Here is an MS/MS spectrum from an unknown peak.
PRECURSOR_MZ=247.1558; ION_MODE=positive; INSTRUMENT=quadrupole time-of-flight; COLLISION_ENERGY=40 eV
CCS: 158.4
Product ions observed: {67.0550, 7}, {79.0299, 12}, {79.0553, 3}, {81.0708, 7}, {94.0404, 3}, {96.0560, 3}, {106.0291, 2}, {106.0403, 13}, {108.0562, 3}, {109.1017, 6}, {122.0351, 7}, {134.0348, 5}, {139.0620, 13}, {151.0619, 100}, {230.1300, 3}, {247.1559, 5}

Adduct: [M+H]+
Formula: C13H18N4O
Smiles: C1CCCC2CCN(c3ccc(C(N)=O)nn3)C12
